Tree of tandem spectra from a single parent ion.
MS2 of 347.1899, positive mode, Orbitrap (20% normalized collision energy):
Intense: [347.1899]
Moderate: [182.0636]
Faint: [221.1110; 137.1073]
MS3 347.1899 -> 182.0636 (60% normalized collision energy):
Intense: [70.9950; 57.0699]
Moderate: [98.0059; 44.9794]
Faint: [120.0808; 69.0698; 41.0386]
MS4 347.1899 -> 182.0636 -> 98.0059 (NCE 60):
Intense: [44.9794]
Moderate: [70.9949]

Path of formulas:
C18H27N4OS+ -(C9H15N3)-> C9H12NOS+ -(C5H8O)-> C4H4NS+
adduct	[M+H]+
formula	C18H26N4OS
smiles	Cc1nc(C(C)(C)C)sc1C(=O)N(C)Cc1cnc(C(C)C)nc1
